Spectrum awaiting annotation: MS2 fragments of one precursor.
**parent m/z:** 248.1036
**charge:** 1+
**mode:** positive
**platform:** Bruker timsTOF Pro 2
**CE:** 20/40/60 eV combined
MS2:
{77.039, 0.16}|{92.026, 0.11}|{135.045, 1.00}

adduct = [M+H]+
formula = C12H13N3O3
smiles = O(C)c1ccccc1C(=O)Nc1nonc1CC
